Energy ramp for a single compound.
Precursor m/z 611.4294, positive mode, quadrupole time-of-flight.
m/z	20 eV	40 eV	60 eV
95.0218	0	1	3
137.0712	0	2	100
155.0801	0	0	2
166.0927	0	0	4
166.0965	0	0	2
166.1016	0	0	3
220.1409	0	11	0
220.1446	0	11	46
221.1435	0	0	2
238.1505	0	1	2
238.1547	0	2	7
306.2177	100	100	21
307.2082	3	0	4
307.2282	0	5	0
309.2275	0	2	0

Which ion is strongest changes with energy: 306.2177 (C17H28N3O2+) at the low end, 137.0712 (C7H9N2O+) at the high end.
Question: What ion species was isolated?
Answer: [2M+H]+
Question: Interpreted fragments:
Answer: 306.2177 C17H28N3O2+; 220.1446 C12H18N3O+; 137.0712 C7H9N2O+
Question: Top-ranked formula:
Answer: C17H27N3O2
Question: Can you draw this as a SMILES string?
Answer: CC(C)n1cnc(C(=O)N2CCC(OC3CCCC3)CC2)c1
Question: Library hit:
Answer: 4-(cyclopentyloxy)-1-[1-(propan-2-yl)-1H-imidazole-4-carbonyl]piperidine
